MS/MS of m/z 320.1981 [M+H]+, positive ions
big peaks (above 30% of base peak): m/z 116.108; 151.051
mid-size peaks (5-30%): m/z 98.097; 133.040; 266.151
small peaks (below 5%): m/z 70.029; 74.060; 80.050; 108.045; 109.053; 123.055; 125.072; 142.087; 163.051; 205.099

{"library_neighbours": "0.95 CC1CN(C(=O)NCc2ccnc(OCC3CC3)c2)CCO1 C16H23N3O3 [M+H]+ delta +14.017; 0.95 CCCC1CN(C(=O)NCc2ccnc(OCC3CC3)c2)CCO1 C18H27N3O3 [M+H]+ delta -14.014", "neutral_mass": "319.1896", "formula": "C17H25N3O3", "smiles": "CCC1CN(C(=O)NCc2ccnc(OCC3CC3)c2)CCO1", "instrument": "Bruker timsTOF Pro 2", "collision_energy": "40 eV", "ccs": "184.1"}
